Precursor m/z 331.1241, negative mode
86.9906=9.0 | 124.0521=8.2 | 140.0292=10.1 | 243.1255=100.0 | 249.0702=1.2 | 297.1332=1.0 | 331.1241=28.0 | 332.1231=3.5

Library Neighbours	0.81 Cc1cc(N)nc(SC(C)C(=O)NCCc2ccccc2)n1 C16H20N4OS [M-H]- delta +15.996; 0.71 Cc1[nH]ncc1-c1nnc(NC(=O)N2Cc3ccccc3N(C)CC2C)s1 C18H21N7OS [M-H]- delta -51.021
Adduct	[M-H]-
Formula	C16H20N4O2S
Fragments	140.0292 C5H6N3S-, 86.9906 C3H3OS-
Smiles	COc1ccc(CNC(=O)C(C)Sc2nc(C)cc(N)n2)cc1
Name	2-[(4-amino-6-methylpyrimidin-2-yl)sulfanyl]-N-[(4-methoxyphenyl)methyl]propanamide
Instrument	Bruker timsTOF Pro 2
Collision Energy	20 eV
Ccs	174.8
